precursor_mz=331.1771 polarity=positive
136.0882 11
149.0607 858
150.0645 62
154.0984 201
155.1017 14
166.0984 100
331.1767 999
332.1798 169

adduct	[M+H]+
neutral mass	330.1692
formula	C17H22N4O3
fragments	166.0984 C8H12N3O+; 154.0984 C7H12N3O+; 149.0607 C9H9O2+
smiles	COc1cc(C)ccc1C(=O)NCC1CCOC1c1nnc(C)[nH]1
instrument	Bruker timsTOF Pro 2
collision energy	20 eV
ccs	181.2
